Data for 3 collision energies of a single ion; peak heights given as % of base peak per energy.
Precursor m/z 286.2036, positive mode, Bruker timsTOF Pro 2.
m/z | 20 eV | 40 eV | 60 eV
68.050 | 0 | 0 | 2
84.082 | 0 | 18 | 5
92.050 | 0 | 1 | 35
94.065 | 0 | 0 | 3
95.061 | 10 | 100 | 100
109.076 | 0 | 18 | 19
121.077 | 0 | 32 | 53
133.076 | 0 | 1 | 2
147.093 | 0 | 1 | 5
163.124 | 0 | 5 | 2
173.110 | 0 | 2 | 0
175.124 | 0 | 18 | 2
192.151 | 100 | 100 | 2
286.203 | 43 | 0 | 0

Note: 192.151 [C11H18N3+] is the top peak at low CE, replaced by 95.061 [C5H7N2+] once the energy is high.
How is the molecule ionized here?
[M+H]+
Anyone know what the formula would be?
C16H23N5
Structure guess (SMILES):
Cc1ccnc(NCC2CCN(Cc3c[nH]nc3C)C2)c1
Which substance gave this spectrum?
4-methyl-N-({1-[(3-methyl-1H-pyrazol-4-yl)methyl]pyrrolidin-3-yl}methyl)pyridin-2-amine
